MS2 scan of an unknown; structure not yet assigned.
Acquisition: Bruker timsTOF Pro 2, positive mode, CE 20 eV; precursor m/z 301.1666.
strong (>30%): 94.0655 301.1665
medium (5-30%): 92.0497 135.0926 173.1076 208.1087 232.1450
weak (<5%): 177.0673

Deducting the [M+H]+ adduct from the precursor gives 301.1666 - 1.0073 = 300.1593 Da.
Only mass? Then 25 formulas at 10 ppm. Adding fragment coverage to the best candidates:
C9H20N10S 0.0 ppm, 95%
C16H20N4O2 +2.3 ppm, 100%
C9H17FN10O +7.5 ppm, 97%
m/z 177.0673 is explained by C16H20N4O2 as C9H9N2O2+; no subformula of C9H17FN10O matches it.
best_formula=C16H20N4O2 ppm_error=+2.3 rdbe=9
Interpretation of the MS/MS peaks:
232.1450 C13H18N3O+, loss of C3H3NO
208.1087 C10H14N3O2+, loss of C6H7N
177.0673 C9H9N2O2+, loss of C7H12N2
173.1076 C11H13N2+, loss of C5H8N2O2
135.0926 C8H11N2+, loss of C8H10N2O2
94.0655 C6H8N+, loss of C10H13N3O2
92.0497 C6H6N+, loss of C10H15N3O2
Substructures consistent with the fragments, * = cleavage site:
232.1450 *C(=O)N1CCC(CN(C)Cc2cccnc2)C1
208.1087 *N(C)CC1CCN(C(=O)c2ccon2)C1
177.0673 *CC1CCN(C(=O)c2ccon2)C1
135.0926 *CN(C)Cc1cccnc1
Taken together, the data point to CN(Cc1cccnc1)CC1CCN(C(=O)c2ccon2)C1 (C16H20N4O2).
Positional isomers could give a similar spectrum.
